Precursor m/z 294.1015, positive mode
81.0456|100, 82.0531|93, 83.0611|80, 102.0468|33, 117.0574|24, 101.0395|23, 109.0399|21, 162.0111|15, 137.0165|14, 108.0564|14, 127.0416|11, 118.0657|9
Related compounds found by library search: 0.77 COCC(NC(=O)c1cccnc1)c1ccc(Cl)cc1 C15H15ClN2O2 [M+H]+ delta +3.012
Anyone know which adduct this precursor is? [M+H]+
Which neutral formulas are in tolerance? C13H21Cl2NO2 (-2.4 ppm), C14H16ClN3O2 (+3.8 ppm), C9H17Cl2N7 (+6.7 ppm); 37 CHNOPSFCl formulas within 10 ppm
What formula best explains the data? C14H16ClN3O2
Key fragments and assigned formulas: 83.0611 C4H7N2+; 82.0531 C4H6N2+; 81.0456 C4H5N2+
Ring/double-bond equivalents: 8
Structure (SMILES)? COC(CNC(=O)c1cncn1C)c1ccc(Cl)cc1
What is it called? N-[2-(4-chlorophenyl)-2-methoxyethyl]-1-methyl-1H-imidazole-5-carboxamide
MS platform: Bruker timsTOF Pro 2
Energy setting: 60 eV
